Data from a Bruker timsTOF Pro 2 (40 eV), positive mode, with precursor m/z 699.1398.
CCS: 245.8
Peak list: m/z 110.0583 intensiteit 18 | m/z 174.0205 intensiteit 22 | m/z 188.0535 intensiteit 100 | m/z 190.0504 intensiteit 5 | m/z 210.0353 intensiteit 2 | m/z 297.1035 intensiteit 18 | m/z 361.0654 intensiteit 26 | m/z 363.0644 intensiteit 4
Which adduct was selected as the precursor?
[2M+Na]+
Which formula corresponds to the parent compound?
C15H18N2O3S2
Major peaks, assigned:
361.0654 C15H18N2NaO3S2+, 174.0205 C4H9NNaO3S+, 110.0583 C4H9NNaO+
Elucidated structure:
Cc1nc(-c2ccccc2)sc1CS(=O)(=O)CC(=O)N(C)C
